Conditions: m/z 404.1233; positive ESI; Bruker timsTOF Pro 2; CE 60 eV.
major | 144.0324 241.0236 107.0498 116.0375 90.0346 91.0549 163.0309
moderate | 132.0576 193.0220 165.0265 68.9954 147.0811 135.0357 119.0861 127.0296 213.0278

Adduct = [M+H]+
Precursor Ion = C20H17F3N3O3+
Formula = C20H16F3N3O3
Rdbe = 13
Groups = amide; phenol; benzene ring; pyrrolidine; trifluoromethyl
Smiles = O=C(c1cccc(-c2noc(C(F)(F)F)n2)c1)N1CCCC1c1ccc(O)cc1
Name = 4-(1-{3-[5-(trifluoromethyl)-1,2,4-oxadiazol-3-yl]benzoyl}pyrrolidin-2-yl)phenol
